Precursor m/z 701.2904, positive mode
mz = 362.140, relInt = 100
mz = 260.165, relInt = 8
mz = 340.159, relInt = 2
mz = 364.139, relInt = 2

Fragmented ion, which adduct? [2M+Na]+. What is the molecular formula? C17H25NO4S. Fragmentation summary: 362.140 C17H25NNaO4S+, 260.165 C16H22NO2+. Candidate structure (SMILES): COc1ccc2c(c1)CC(C)N(C(=O)CCCS(C)(=O)=O)C2C. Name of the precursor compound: 4-methanesulfonyl-1-(6-methoxy-1,3-dimethyl-1,2,3,4-tetrahydroisoquinolin-2-yl)butan-1-one. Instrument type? Bruker timsTOF Pro 2. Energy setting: 20/40/60 eV combined. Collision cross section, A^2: 251.5.
